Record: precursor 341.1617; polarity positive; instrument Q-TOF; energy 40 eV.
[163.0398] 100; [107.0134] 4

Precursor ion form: [M+H]+. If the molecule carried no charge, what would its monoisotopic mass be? 340.1535. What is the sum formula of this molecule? C18H20N4O3. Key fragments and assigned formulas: 163.0398 C9H7O3+, 107.0134 C6H3O2+. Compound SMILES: O=C(c1cccc2c1OCCO2)N1CCCN(c2cccnn2)CC1. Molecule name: 1-(2,3-dihydro-1,4-benzodioxine-5-carbonyl)-4-(pyridazin-3-yl)-1,4-diazepane.
